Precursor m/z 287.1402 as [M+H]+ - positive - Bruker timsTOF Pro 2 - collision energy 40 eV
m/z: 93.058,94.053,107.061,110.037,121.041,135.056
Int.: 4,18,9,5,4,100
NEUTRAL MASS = 286.1317
CANDIDATE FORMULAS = C15H23ClO3 (-2.3 ppm), C16H18N2O3 (+4.1 ppm), C8H23ClN6OS (-4.7 ppm); 31 CHNOPSFCl formulas within 10 ppm
FORMULA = C16H18N2O3
FRAGMENTS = 135.056 C7H7N2O+; 121.041 C6H5N2O+; 110.037 C6H6O2+; 107.061 C6H7N2+; 94.053 C5H6N2+
RDBE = 9
GROUPS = amide; benzene ring; pyridine
SMILES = CCCOc1ccc(OCC(=O)Nc2cccnc2)cc1
